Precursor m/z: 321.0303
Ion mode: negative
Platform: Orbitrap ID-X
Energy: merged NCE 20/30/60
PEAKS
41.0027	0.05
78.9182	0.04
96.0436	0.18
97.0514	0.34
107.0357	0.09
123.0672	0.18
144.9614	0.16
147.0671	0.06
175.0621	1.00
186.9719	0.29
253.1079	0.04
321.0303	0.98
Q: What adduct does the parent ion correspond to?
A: [M-H]-
Q: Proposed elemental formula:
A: C14H12Cl2N4O
Q: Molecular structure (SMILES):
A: Cc1nc(NCc2ccc(-c3cc(Cl)cc(Cl)c3)o2)n[nH]1
